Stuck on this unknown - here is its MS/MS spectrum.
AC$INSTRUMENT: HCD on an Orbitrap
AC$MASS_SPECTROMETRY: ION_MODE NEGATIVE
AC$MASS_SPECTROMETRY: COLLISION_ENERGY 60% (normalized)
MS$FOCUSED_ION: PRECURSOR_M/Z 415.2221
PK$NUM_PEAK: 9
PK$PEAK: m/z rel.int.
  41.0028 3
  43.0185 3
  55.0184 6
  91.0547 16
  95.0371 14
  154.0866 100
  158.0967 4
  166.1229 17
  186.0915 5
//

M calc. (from [M-H]-): 415.2221 + 1.0073 = 416.2294 Da
For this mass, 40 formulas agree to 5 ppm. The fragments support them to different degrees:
C16H29FN8O4 -0.5 ppm, 100%
C19H28N8O3 +2.3 ppm, 100%
C23H32N2O5 -4.2 ppm, 100%
No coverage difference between C23H32N2O5 and C19H28N8O3 was observed; formula = C23H32N2O5 (-4.2 ppm, RDBE 9).
Here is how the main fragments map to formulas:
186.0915 C12H12NO-, loss of C11H19NO4
166.1229 C10H16NO-, loss of C13H15NO4
158.0967 C11H12N-, loss of C12H19NO5
154.0866 C8H12NO2-, loss of C15H19NO3
95.0371 C5H5NO-, loss of C18H26NO4
91.0547 C7H7-, loss of C16H24N2O5
55.0184 C3H3O-, loss of C20H28N2O4
For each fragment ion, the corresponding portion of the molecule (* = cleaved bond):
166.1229 *C(C)C(=O)N1C(*)CC2CCCC21
158.0967 *C(C)NC(*)CCc1ccccc1
154.0866 *N1C(C(=O)O)CC2CCCC21
91.0547 *Cc1ccccc1
Result: Ramipril (Altace) | C23H32N2O5 | CCOC(=O)C(CCc1ccccc1)NC(C)C(=O)N1C(C(=O)O)CC2CCCC21
Is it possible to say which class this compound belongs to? Carboxylic acids and derivatives / Amino acids, peptides, and analogues
